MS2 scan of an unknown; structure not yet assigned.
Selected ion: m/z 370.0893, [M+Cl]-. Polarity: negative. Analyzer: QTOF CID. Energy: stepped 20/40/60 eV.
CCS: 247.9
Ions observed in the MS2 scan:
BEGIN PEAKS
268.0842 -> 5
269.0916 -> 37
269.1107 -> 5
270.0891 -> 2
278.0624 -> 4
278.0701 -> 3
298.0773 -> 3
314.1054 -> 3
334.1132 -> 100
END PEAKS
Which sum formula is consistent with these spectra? C15H15F2N5O2
Compound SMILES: COc1cc(Nc2nc(C)nc3c2cnn3C)ccc1OC(F)F
